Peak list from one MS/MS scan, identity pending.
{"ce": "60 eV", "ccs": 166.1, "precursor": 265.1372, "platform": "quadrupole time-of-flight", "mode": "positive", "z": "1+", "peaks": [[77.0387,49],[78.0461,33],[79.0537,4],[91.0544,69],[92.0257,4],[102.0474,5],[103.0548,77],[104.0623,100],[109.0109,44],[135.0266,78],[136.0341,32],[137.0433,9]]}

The [M+H]+ assignment implies a neutral mass of 265.1372 - 1.0073 = 264.1299 Da.
Exam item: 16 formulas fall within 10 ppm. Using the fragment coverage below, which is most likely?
C14H20N2OS +1.1 ppm, 90%
C19H17F -5.7 ppm, 59%
C7H17FN8S +6.9 ppm, 80%
C14H17FN2O2 +9.5 ppm, 60%
We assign C14H20N2OS, which fits the MS/MS peaks best (+1.1 ppm; RDBE = 6).
Which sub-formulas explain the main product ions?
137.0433 C8H9S+, loss of C6H12N2O
136.0341 C8H8S+, loss of C6H13N2O
135.0266 C8H7S+, loss of C6H14N2O
109.0109 C6H5S+, loss of C8H16N2O
104.0623 C8H8+, loss of C6H13N2OS
103.0548 C8H7+, loss of C6H14N2OS
91.0544 C7H7+, loss of C7H14N2OS; benzyl/tropylium
78.0461 C6H6+, loss of C8H15N2OS
77.0387 C6H5+, loss of C8H16N2OS; phenyl
Parts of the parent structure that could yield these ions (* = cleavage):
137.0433 *c1ccc(SCC)cc1
136.0341 *c1ccc(SCC)cc1
135.0266 *c1ccc(SCC)cc1
109.0109 *Sc1ccc(*)cc1
The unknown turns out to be N-{1-[4-(ethylsulfanyl)phenyl]ethyl}azetidine-1-carboxamide; its formula is C14H20N2OS and its SMILES is CCSc1ccc(C(C)NC(=O)N2CCC2)cc1.
